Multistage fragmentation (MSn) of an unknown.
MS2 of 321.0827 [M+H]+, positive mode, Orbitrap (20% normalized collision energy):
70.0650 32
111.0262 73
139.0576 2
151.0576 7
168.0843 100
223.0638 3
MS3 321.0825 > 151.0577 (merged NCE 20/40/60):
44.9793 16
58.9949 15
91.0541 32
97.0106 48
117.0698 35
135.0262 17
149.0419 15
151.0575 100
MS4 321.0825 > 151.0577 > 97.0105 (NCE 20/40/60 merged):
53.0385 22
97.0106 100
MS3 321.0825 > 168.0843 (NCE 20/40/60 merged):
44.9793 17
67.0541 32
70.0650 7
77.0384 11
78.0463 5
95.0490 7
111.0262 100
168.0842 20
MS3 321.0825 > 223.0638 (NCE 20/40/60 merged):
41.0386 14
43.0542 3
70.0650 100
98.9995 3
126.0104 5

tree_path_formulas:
C16H18ClN2OS+ -(C7H7ClN2O)-> C9H11S+ -(C4H6)-> C5H5S+
C16H18ClN2OS+ -(C7H4ClNO)-> C9H14NS+
C16H18ClN2OS+ -(C5H6S)-> C11H12ClN2O+
1. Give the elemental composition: C16H17ClN2OS
2. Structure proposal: O=C(Nc1ccccc1Cl)N(CCc1cccs1)C1CC1
